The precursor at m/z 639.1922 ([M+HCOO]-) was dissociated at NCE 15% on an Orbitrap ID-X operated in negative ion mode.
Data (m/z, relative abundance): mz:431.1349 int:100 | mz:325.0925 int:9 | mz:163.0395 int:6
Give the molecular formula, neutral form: C28H34O14
Give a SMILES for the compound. O=C(C=Cc1ccc(OC2OC(CO)C(O)C(O)C2O)cc1)OCc1ccc(OC2OC(CO)C(O)C(O)C2O)cc1
Name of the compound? Shancigusin I
